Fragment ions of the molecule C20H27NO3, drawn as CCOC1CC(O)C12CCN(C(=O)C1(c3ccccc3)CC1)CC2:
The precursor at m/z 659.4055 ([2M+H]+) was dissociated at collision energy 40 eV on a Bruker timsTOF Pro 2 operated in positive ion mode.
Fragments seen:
INTENSE [30-100%]: [330.2067]
MODERATE [5-30%]: [145.0666, 117.0716]
FAINT [0-5%]: [122.0972, 168.1390, 302.2094]
CCS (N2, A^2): 265.6
